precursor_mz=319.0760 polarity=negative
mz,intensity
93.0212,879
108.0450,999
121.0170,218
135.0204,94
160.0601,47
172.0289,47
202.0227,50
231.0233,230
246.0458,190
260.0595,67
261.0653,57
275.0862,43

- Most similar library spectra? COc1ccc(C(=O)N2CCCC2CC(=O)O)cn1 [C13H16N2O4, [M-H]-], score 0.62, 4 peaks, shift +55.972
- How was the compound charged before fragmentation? [M-H]-
- Monoisotopic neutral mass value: 320.0831
- Molecular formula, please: C15H16N2O4S
- Major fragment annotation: 275.0862 C14H15N2O2S-; 246.0458 C12H10N2O2S-; 231.0233 C11H7N2O2S-; 135.0204 C6H3N2O2-; 121.0170 C6H3NO2-; 108.0450 C6H6NO-
- Proposed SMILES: CCC(NC(=O)c1cc(OC)cc(C(=O)O)n1)c1cccs1
- Instrument: Bruker timsTOF Pro 2
- Collision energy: 40 eV
- Collision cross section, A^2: 198.5
